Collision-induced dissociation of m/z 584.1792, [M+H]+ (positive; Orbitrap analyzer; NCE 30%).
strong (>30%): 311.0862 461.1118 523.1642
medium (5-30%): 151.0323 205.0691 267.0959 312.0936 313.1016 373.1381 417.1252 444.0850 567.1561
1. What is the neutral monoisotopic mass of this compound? 583.1712
2. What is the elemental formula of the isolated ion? C31H30N5O3S2+
3. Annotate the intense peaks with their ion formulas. 523.1642 C30H27N4OS2+; 461.1118 C24H21N4O2S2+; 444.0850 C24H18N3O2S2+; 417.1252 C24H21N2O3S+; 373.1381 C23H21N2OS+; 267.0959 C16H15N2S+; 151.0323 C7H7N2S+
4. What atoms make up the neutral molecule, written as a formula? C31H29N5O3S2
5. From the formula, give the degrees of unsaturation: 20
6. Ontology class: Tetralins
7. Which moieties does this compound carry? carboxylic acid, primary amine, aniline nitrogen, benzene ring, thiazole
8. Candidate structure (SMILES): NCc1ccc(OCCCc2sc(-c3ccc4c(c3)C(=NNc3nc5ccccc5s3)CCC4)nc2C(=O)O)cc1
